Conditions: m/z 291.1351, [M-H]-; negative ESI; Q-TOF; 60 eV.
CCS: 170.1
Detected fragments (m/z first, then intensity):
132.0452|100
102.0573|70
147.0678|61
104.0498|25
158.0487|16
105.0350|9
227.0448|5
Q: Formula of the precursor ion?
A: C15H19N2O4-
Q: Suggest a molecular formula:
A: C15H20N2O4
Q: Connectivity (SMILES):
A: COC(=O)C(C)(C)NC(=O)Cc1ccc(NC(C)=O)cc1
Q: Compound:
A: methyl 2-[2-(4-acetamidophenyl)acetamido]-2-methylpropanoate
